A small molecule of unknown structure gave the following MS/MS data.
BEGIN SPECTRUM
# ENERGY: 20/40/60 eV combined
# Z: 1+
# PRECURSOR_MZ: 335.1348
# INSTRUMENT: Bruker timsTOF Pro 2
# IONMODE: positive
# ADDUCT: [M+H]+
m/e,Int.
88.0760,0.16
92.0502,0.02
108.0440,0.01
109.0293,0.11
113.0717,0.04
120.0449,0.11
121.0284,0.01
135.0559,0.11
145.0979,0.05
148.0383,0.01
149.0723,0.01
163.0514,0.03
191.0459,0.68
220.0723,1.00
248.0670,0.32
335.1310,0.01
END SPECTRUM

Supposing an [M+H]+ ion, M works out to 335.1348 - 1.0073 = 334.1275 Da.
How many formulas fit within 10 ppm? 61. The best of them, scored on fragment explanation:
C15H18N4O5 -0.6 ppm, 100%
C15H21ClF2N2O2 +4.7 ppm, 98%
C18H17F3N2O -5.3 ppm, 93%
Result: C15H18N4O5 (-0.6 ppm, RDBE 9). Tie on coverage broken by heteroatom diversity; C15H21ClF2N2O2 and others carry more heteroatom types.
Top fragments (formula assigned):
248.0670 C11H10N3O4+, loss of C4H9NO
220.0723 C10H10N3O3+, loss of C5H9NO2
191.0459 C9H7N2O3+, loss of C6H12N2O2
120.0449 C7H6NO+, loss of C8H13N3O4
88.0760 C4H10NO+, loss of C11H9N3O4
Conclusion: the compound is COCCN1CN(C(=O)Nc2cc(-c3ccoc3C)on2)CC1=O, formula C15H18N4O5.
